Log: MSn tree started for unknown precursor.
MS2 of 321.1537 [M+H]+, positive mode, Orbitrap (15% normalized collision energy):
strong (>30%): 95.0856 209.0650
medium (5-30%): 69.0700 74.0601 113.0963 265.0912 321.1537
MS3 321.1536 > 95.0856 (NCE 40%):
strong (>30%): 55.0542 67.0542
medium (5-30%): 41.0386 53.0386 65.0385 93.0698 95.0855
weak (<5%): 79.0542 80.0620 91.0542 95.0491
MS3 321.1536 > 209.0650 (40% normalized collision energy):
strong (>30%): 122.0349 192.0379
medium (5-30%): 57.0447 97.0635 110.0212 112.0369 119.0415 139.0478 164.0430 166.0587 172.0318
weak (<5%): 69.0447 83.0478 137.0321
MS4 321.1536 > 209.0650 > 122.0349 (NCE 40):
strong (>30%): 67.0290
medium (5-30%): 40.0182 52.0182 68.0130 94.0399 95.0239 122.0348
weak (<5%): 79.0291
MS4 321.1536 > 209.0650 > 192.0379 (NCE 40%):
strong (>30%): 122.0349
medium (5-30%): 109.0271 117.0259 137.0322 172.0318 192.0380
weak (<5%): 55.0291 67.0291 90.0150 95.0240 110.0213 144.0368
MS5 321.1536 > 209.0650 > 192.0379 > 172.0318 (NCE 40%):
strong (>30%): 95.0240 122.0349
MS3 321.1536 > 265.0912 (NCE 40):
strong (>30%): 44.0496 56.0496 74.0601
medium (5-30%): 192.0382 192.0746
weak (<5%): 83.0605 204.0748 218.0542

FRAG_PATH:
C13H20F3N4O2+ -(C6H9F3N4O2)-> C7H11+
C13H20F3N4O2+ -(C7H12O)-> C6H8F3N4O+ -(CH4F3N)-> C5H4N3O+
C13H20F3N4O2+ -(C7H12O)-> C6H8F3N4O+ -(H3N)-> C6H5F3N3O+ -(FH)-> C6H4F2N3O+
C13H20F3N4O2+ -(C4H8)-> C9H12F3N4O2+
formula	C13H19F3N4O2
smiles	C1CC(NC(=O)Nc2cnn(CC(F)(F)F)c2)CC(C)(C)O1
